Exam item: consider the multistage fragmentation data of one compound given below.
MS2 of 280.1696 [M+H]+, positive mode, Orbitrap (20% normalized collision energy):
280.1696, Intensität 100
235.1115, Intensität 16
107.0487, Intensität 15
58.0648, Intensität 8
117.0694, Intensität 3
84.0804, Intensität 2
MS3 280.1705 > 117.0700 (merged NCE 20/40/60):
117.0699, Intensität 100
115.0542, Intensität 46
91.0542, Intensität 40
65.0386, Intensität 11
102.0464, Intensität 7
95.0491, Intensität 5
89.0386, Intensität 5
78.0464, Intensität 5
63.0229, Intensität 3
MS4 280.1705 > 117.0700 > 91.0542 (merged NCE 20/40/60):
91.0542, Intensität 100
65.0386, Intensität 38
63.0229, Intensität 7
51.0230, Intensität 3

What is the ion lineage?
C19H22NO+ -(C10H13NO)-> C9H9+ -(C2H2)-> C7H7+
{"formula": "C19H21NO", "class": "Benzoxepines / Dibenzoxepines", "smiles": "CN(C)CCC=C1c2ccccc2COc2ccccc21", "name": "doxepin"}
